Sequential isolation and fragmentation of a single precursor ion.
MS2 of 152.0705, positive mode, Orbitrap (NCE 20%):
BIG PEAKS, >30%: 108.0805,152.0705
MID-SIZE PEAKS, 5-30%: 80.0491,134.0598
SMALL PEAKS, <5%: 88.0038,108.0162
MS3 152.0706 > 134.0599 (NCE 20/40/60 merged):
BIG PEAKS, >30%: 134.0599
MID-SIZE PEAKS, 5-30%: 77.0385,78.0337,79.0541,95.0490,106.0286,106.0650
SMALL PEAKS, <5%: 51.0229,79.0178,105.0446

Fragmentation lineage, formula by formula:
C8H10NO2+ -(H2O)-> C8H8NO+
- State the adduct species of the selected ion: [M+H]+
- Which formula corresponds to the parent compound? C8H9NO2
- Enter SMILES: O=C(O)c1cc2n(c1)CCC2
